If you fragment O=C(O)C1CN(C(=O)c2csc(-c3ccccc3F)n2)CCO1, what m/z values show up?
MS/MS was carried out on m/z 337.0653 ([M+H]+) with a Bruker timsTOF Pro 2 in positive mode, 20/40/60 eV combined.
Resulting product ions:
TALL, > 30 %: [206.008 [C10H5FNOS+] 337.066 [C15H14FN2O4S+]]
MEDIUM, 5–30 %: [134.041 178.013 224.019 291.060 [C14H12FN2O2S+]]
SHORT, ≤ 5 %: [86.061 [C4H8NO+] 151.002]
